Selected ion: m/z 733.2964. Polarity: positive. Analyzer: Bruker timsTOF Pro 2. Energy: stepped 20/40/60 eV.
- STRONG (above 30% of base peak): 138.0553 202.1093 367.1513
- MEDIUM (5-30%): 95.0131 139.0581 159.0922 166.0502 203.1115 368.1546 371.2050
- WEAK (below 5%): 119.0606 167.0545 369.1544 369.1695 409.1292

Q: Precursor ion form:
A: [2M+H]+
Q: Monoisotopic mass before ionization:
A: 366.1440
Q: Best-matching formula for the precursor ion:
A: C36H37N12O6+
Q: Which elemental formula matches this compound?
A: C18H18N6O3
Q: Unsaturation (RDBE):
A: 13
Q: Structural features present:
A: amide, benzene ring, furan
Q: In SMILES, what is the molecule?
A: c1c(NC(=O)C(C)NC(=O)c2ccco2)cccc1-c1nnnn1C1CC1
